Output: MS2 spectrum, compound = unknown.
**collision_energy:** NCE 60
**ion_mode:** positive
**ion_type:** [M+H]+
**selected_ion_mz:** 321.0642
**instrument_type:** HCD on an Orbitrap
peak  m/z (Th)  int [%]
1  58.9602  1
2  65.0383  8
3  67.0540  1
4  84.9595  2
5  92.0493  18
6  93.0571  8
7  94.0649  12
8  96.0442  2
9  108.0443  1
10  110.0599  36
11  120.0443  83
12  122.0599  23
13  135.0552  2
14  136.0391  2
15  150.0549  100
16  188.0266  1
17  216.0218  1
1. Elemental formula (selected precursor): C15H14ClN2O4+
2. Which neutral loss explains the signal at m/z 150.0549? C7H6ClNO2
3. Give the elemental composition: C15H13ClN2O4
4. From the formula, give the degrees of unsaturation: 10
5. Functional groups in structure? ester; amide; methoxy; benzene ring; pyridine; aryl chloride
6. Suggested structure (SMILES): c1(Cl)ccc(OCc2ncccc2C(=O)OC)c(C(N)=O)c1
